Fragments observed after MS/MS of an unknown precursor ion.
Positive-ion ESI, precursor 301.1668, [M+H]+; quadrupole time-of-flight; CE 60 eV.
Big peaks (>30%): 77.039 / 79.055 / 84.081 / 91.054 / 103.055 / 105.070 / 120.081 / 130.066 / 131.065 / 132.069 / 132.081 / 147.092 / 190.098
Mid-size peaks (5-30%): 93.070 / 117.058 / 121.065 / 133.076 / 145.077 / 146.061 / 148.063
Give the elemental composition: C16H20N4O2. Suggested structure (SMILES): C(C)(C(=O)NC1CC1)n1c(=O)ncn1-c1cc(C)ccc1C.
